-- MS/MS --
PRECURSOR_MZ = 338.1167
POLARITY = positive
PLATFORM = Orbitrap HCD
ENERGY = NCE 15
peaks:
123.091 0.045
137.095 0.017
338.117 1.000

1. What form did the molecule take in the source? [M+H]+
2. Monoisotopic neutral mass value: 337.1096
3. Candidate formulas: C15H19N3O4S (-0.6 ppm), C13H21FNO6P (+1.1 ppm), C10H22F2NO7P (-2.3 ppm); 36 CHNOPSFCl formulas within 5 ppm
4. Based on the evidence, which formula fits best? C15H19N3O4S
5. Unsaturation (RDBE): 8
6. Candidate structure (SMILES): COC(=O)c1ccc(S(=O)(=O)NCCc2cc(C)n(C)n2)cc1
